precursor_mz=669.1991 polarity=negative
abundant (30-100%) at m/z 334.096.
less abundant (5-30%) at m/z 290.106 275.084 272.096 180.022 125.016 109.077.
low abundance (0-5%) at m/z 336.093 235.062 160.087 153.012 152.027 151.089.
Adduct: [2M-H]-
Formula: C16H18ClN3O3
Rdbe: 9
Groups: carboxylic acid; amide; benzene ring; pyrazole; aryl chloride
Smiles: CCc1cc(C(=O)N(CC(=O)O)Cc2ccc(Cl)cc2)n(C)n1
Instrument: Bruker timsTOF Pro 2
Collision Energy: 40 eV
Ccs: 257.7
